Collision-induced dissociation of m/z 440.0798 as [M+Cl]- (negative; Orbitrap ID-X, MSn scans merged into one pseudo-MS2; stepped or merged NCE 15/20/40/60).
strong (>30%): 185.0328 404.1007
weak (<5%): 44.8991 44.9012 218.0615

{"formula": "C20H15F4N3O2", "smiles": "CC(O)(Cn1ccc2cc(F)ccc21)C(=O)Nc1ccc(C#N)c(C(F)(F)F)c1", "name": "(R)-UT-155"}
